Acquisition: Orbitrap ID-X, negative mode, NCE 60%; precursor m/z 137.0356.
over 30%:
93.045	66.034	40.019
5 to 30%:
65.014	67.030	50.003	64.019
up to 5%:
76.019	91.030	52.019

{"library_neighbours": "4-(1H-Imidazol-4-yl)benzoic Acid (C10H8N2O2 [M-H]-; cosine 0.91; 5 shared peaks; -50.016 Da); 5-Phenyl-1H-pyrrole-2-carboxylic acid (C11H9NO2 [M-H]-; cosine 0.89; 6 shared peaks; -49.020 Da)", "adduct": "[M-H]-", "formula": "C6H6N2O2", "fragments": "93.045 C5H5N2-, 67.030 C3H3N2-, 65.014 C3HN2-", "class": "Imidazoles", "smiles": "O=C(O)C=Cc1cnc[nH]1", "name": "urocanic acid"}
